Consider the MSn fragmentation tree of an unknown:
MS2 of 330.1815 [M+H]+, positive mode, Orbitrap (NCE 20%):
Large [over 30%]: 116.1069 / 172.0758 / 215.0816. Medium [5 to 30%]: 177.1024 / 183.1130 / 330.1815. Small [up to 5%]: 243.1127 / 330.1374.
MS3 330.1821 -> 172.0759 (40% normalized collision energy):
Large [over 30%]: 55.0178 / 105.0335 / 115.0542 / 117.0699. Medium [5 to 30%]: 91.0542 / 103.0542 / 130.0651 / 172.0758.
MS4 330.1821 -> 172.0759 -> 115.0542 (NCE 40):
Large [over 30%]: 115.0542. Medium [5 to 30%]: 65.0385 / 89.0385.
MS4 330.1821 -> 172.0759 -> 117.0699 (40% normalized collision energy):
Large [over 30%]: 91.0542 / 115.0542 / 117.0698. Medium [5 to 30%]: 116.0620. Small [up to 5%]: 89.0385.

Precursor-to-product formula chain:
C18H24N3O3+ -(C7H14N2O2)-> C11H10NO+ -(C2H3NO)-> C9H7+
C18H24N3O3+ -(C7H14N2O2)-> C11H10NO+ -(C2HNO)-> C9H9+
FORMULA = C18H23N3O3
SMILES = o1c(-c2ccccc2)cnc1C(C)NC(=O)N1CC(C)OC(C)C1
